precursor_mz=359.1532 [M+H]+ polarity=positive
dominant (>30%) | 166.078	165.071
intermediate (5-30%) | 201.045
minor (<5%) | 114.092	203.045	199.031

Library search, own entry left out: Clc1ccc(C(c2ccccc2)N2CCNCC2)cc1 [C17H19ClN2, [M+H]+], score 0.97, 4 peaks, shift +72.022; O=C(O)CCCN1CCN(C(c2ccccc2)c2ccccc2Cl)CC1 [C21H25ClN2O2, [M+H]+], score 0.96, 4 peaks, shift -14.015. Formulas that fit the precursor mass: C16H24FN2O4P (+0.4 ppm), C16H16F2N8 (-1.9 ppm), C17H26O6S (+2.6 ppm), C20H23ClN2O2 (+3.1 ppm), C13H19F5N4O2 (+8.7 ppm); 77 CHNOPSFCl formulas within 10 ppm. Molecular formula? C20H23ClN2O2. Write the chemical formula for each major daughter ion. 166.078 C13H10+; 165.071 C13H9+; 114.092 C6H12NO+. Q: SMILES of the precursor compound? O=C(CN1CCC(O)CC1)NC(c1ccccc1)c1ccc(Cl)cc1. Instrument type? Bruker timsTOF Pro 2. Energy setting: 60 eV. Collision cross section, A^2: 196.5.
